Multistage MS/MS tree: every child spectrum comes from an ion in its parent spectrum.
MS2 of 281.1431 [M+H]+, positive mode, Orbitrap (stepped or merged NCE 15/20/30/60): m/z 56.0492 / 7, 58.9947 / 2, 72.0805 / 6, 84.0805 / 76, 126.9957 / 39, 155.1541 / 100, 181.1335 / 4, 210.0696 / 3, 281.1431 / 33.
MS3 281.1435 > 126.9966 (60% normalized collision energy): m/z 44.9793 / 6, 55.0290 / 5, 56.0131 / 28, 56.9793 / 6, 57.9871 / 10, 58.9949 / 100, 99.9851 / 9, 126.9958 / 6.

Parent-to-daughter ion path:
C13H21N4OS+ -(C9H18N2)-> C4H3N2OS+
Q: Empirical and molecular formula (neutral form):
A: C13H20N4OS
Q: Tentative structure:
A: O=C(Nc1nccs1)N1CCCC1CN1CCCC1
